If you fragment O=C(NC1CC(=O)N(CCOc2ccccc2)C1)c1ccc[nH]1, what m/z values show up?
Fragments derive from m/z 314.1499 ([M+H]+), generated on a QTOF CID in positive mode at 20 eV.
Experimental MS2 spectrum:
94.0291 8 C5H4NO+
110.0604 44 C6H8NO+
204.1025 100 C12H14NO2+
220.1085 5 C11H14N3O2+
221.1288 17 C12H17N2O2+
314.1504 17 C17H20N3O3+
Ion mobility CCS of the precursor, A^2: 174.6
